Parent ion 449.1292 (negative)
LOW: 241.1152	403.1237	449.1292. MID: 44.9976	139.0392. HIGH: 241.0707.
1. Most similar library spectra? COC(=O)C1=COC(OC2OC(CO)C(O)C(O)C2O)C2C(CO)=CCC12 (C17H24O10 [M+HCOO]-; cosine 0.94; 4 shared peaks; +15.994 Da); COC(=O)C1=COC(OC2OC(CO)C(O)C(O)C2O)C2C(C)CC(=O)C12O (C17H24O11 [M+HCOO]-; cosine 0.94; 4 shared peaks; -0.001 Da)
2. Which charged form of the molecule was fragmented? [M+HCOO]-
3. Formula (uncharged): C17H24O11
4. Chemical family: Terpene glycosides
5. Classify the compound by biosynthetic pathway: Terpenoids / Monoterpenoids
6. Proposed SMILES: COC(=O)C1=COC(OC2OC(CO)C(O)C(O)C2O)C2C(CO)=CC(O)C12
7. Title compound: Feretoside
8. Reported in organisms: Gardenia jasminoides, Mussaenda pubescens, Rothmannia macrophylla, Rothmannia globosa and others
9. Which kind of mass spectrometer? Orbitrap ID-X
10. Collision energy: 15% (normalized)
